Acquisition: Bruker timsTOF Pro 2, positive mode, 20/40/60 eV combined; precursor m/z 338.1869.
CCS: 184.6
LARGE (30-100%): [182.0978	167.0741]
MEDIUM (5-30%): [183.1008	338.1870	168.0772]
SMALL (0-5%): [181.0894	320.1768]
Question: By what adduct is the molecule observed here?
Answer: [M+H]+
Question: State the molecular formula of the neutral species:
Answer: C20H23N3O2
Question: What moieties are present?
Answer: amide, lactam, benzene ring, pyridine
Question: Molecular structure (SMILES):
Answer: Cc1ccc(C(NC(=O)C2CCCCC(=O)N2)c2ccccn2)cc1
Question: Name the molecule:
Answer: N-[(4-methylphenyl)(pyridin-2-yl)methyl]-7-oxoazepane-2-carboxamide
